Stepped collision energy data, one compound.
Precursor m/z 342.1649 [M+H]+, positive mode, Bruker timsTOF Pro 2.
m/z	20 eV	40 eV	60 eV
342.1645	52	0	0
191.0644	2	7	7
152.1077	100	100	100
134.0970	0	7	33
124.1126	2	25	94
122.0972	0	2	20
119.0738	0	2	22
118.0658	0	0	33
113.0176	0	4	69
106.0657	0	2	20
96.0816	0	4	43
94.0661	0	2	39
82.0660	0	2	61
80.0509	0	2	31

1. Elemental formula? C19H23N3OS
2. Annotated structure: C1CC(C(=O)Nc2nc(Cc3ccccc3)cs2)CCN1C1CC1
